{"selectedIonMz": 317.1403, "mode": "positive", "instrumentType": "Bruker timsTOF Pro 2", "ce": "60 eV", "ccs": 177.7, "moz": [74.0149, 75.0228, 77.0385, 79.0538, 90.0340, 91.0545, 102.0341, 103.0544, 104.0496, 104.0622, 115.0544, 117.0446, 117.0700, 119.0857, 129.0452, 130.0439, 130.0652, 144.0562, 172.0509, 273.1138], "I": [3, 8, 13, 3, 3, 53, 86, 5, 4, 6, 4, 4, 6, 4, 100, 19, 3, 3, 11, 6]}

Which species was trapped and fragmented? [M+H]+
Identify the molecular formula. C19H16N4O
What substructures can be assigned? benzene ring; pyrimidine
Putative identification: 3-[4-(propan-2-yl)phenyl]-2H-[1,2,4]triazino[2,3-c]quinazolin-2-one
Best-matching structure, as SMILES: c12ccccc1c1nc(=O)c(-c3ccc(C(C)C)cc3)nn1cn2
